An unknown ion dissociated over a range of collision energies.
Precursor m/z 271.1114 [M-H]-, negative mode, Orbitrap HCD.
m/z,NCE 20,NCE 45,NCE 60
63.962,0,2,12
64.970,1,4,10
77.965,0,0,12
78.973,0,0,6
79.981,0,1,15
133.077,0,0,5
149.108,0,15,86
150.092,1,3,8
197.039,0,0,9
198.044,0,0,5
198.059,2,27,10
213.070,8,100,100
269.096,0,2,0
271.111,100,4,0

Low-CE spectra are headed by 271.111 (C12H19N2O3S-); high-CE spectra are headed by 213.070 (C9H13N2O2S-).
- Fragment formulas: 213.070 C9H13N2O2S-; 198.059 C9H12NO2S-; 79.981 H2NO2S-; 77.965 NO2S-; 63.962 O2S-
- Top-ranked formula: C12H20N2O3S
- 2D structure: CC(O)CNS(=O)(=O)c1ccc(C(C)(C)C)nc1
